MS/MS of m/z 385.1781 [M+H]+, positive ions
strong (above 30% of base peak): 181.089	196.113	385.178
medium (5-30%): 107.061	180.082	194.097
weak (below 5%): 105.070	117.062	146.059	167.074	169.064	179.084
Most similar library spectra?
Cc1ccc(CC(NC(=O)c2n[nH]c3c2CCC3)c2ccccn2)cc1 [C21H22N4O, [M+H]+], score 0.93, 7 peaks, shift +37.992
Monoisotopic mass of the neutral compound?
384.1699
Formula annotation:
C22H20N6O
Which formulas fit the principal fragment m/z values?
196.113 C14H14N+; 181.089 C13H11N+; 180.082 C13H10N+
Putative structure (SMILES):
Cc1ccc(CC(NC(=O)c2ccc(-n3ccnc3)nn2)c2ccccn2)cc1
Instrument:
Bruker timsTOF Pro 2
Which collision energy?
20/40/60 eV combined
CCS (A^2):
198.2
